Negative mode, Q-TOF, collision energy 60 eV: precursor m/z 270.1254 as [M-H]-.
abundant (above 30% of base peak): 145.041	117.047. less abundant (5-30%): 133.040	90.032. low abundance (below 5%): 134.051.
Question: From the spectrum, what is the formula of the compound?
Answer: C15H17N3O2
Question: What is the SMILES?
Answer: c1cc2[nH]c(=O)[nH]c2cc1CNC(=O)C1CC=CCC1
